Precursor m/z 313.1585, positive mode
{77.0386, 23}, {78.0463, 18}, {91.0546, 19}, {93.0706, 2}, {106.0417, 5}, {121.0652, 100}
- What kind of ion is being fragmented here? [M+H]+
- Formula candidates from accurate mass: C13H18F2N6O (+0.7 ppm), C15H24N2O3S (+1.5 ppm), C14H27Cl2FN2 (-7.4 ppm); 35 CHNOPSFCl formulas within 10 ppm
- Molecular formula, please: C15H24N2O3S
- Loss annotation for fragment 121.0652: C7H16N2O2S
- Substructures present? methoxy; sulfonamide; benzene ring; piperidine
- Please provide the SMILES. COc1ccc(CN(C)S(=O)(=O)N2CCCC(C)C2)cc1
- Compound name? N-[(4-methoxyphenyl)methyl]-N,3-dimethylpiperidine-1-sulfonamide
- Instrument: Bruker timsTOF Pro 2
- CE: 60 eV
- CCS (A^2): 162.2
